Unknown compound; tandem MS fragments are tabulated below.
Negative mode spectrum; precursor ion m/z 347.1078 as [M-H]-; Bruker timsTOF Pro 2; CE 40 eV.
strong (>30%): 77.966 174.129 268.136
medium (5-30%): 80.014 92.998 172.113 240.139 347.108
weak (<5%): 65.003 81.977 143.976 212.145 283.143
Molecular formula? C17H20N2O4S
Structure, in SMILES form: c1c(C(=O)N2CCc3cc(C(C)(C)C)ccc32)coc1S(N)(=O)=O
